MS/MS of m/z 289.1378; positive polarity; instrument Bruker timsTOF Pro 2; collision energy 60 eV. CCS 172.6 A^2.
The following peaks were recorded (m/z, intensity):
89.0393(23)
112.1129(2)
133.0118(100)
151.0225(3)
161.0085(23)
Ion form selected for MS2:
[M+H]+
Uncharged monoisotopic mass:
288.1296
Going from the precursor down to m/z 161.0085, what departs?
C7H16N2
MolecularFormula:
C16H20N2OS
Key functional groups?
amide; primary amine; benzene ring; piperidine; thiophene
Enter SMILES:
c1csc2ccc(C(=O)N3CCCCC3C(C)N)cc12
